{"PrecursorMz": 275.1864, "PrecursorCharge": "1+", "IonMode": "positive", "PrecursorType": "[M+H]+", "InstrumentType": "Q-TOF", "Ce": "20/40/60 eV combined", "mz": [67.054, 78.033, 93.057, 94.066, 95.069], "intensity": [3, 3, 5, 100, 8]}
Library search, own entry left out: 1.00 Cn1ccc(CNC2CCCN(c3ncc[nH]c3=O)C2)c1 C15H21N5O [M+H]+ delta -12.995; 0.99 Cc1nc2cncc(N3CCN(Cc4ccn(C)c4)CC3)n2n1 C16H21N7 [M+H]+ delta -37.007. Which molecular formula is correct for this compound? C15H22N4O. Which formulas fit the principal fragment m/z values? 94.066 C6H8N+, 93.057 C6H7N+, 78.033 C5H4N+. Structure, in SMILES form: Cn1ccc(CNC2CCCOC2c2nccn2C)c1.
